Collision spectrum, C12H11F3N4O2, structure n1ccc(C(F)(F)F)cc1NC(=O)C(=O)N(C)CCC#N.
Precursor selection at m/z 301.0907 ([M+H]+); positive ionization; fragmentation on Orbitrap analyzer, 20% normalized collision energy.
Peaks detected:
strong, over 30% | 85.076 [C4H9N2+], 189.027 [C7H4F3N2O+], 217.022 [C8H4F3N2O2+]
medium, 5 to 30% | 44.050 [C2H6N+], 301.091 [C12H12F3N4O2+]
weak, up to 5% | 111.055 [C5H7N2O+]
